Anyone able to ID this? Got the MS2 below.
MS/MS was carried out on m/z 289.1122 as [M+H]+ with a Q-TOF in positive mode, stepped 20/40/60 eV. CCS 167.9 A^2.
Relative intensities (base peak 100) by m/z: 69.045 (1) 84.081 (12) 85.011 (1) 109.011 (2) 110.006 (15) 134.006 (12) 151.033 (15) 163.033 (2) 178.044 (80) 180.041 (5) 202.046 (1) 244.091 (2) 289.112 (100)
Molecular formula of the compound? C14H16N4OS
What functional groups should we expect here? lactam, aniline nitrogen, thiophene, pyrimidine
Structure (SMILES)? CC1CCNC(=O)C1Nc1cc(-c2cccs2)ncn1
What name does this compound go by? 4-methyl-3-{[6-(thiophen-2-yl)pyrimidin-4-yl]amino}piperidin-2-one
